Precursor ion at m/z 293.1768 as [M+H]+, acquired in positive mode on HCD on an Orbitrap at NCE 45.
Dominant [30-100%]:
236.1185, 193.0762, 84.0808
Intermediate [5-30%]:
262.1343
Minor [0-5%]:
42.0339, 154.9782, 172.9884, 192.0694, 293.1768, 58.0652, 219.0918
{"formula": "C18H20N4", "smiles": "CN1CCN(C2=Nc3ccccc3Nc3ccccc32)CC1", "name": "Deschloroclozapine"}
